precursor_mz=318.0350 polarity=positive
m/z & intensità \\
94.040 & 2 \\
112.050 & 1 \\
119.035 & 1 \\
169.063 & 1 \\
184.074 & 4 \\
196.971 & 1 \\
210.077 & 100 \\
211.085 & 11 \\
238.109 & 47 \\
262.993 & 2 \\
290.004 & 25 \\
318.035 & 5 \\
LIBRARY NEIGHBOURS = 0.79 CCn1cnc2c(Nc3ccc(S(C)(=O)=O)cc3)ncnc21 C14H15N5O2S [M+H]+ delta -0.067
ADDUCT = [M+H]+
FORMULA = C13H12BrN5
FRAGMENTS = 290.004 C11H9BrN5+; 238.109 C13H12N5+; 211.085 C11H9N5+; 210.077 C11H8N5+
SMILES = CCn1cnc2c(Nc3cccc(Br)c3)ncnc21
INSTRUMENT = Orbitrap ID-X
COLLISION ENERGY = NCE 60
